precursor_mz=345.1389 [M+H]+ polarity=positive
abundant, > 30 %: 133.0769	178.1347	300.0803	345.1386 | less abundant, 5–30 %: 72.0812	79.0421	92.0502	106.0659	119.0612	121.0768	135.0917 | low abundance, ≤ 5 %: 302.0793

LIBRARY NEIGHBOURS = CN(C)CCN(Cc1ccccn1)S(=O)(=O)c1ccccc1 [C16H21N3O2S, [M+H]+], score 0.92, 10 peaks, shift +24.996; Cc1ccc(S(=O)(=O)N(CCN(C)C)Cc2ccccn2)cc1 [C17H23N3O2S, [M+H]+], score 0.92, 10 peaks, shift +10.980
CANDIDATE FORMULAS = C12H24O11 (-0.7 ppm), C15H27Cl2FO3 (-1.5 ppm), C9H22ClFN8OS (+1.9 ppm), C17H20N4O2S (+2.7 ppm), C14H21F5N2S (-8.5 ppm); 73 CHNOPSFCl formulas within 10 ppm
FORMULA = C17H20N4O2S
FRAGMENTS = 300.0803 C15H14N3O2S+, 178.1347 C10H16N3+, 133.0769 C8H9N2+
NEUTRAL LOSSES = C2H7N (dimethylamine or ethylamine) to 300.0803
GROUPS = tertiary amine, nitrile, sulfonamide, benzene ring, pyridine
NAME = 3-cyano-N-[2-(dimethylamino)ethyl]-N-[(pyridin-2-yl)methyl]benzene-1-sulfonamide
SMILES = CN(C)CCN(Cc1ccccn1)S(=O)(=O)c1cccc(C#N)c1
INSTRUMENT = Bruker timsTOF Pro 2
COLLISION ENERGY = stepped 20/40/60 eV
CCS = 179.5
